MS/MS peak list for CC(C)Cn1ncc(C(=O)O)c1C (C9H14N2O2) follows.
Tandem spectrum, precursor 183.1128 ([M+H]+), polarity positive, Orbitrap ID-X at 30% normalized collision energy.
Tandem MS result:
High (>30%): 57.070 [C4H9+], 127.050 [C5H7N2O2+]
Mid (5-30%): 41.039 [C3H5+], 69.033, 83.060 [C4H7N2+], 97.076 [C5H9N2+], 109.039 [C5H5N2O+], 183.113 [C9H15N2O2+]
Low (<5%): 123.091 [C7H11N2+], 137.107 [C8H13N2+], 165.102 [C9H13N2O+]
